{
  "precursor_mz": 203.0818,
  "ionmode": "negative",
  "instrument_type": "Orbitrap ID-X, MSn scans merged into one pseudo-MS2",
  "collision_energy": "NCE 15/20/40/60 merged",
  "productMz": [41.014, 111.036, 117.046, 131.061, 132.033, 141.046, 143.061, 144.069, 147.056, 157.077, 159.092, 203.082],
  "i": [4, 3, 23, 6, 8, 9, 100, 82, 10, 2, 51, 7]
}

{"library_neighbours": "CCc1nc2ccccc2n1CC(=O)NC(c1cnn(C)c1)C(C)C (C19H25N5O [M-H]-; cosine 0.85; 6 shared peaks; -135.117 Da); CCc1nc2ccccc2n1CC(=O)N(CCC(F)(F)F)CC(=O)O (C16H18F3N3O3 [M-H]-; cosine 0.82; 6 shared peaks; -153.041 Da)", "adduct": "[M-H]-", "candidate_formulas": "C6H13ClN6 (+0.3 ppm), C6H12F4N2O (+2.5 ppm), C11H12N2O2 (-3.9 ppm)", "formula": "C11H12N2O2", "neutral_losses": "CO2 (carbon dioxide) to 159.092; C2H4O2 (acetic acid) to 143.061", "groups": "carboxylic acid, benzene ring, imidazole", "smiles": "CCc1nc2ccccc2n1CC(=O)O"}
